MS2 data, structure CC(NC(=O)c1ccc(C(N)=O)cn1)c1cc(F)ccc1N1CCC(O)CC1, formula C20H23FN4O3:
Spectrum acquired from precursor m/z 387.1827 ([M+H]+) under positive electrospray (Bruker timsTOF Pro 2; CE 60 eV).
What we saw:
big peaks:
121.0405	135.0482 [C8H6FN+]	136.0558 [C8H7FN+]	148.0562 [C9H7FN+]	149.0647	150.0719 [C9H9FN+]	162.0718 [C10H9FN+]	163.0803	178.1037 [C11H13FN+]	204.1191 [C13H15FN+]
mid-size peaks:
189.0952 [C12H12FN+]	202.1032 [C13H13FN+]
CCS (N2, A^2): 197.1
